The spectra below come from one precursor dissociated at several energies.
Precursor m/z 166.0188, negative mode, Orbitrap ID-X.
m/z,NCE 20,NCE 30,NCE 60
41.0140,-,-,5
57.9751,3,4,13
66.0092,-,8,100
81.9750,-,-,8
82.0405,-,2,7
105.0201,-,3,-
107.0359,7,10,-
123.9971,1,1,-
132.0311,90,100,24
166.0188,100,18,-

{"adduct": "[M-H]-", "fragments": "132.0311 C5H2N5-", "formula": "C5H5N5S", "class": "Organoheterocyclic compounds > Imidazopyrimidines > Purines and purine derivatives", "name": "6-Thioguanine", "smiles": "Nc1nc(S)c2[nH]cnc2n1"}
